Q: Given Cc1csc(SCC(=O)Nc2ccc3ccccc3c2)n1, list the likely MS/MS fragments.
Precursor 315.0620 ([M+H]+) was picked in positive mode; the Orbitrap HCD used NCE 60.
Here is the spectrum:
INTENSE (over 30%): [102.967 / 143.993]
MODERATE (5 to 30%): [58.995 / 100.021 / 171.988]
FAINT (up to 5%): [44.979 / 129.070 / 144.080]
